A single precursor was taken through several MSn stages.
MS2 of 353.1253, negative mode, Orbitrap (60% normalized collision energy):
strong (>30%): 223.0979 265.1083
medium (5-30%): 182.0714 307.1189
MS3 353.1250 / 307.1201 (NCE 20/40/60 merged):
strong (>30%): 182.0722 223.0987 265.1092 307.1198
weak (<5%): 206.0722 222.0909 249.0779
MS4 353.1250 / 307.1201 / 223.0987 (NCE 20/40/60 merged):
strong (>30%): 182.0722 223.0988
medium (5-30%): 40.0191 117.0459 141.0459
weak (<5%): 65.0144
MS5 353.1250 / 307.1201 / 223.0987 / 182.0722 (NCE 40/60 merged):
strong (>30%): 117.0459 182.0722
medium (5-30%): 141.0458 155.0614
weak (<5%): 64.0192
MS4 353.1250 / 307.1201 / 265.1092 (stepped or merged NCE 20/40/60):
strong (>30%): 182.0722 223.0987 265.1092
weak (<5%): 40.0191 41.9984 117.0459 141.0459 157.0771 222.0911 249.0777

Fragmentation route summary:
C18H17N4O4-, minus CH2O2 gives C17H15N4O2-, minus C4H4O2 gives C13H11N4-, minus C2H3N gives C11H8N3-
C18H17N4O4-, minus CH2O2 gives C17H15N4O2-, minus C2H2O gives C15H13N4O-
Adduct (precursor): [M+HCOO]-. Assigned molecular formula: C17H16N4O2. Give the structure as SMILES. CC(=O)Nc1cc(NC(C)=O)cc(-c2nc3ccccc3[nH]2)c1.
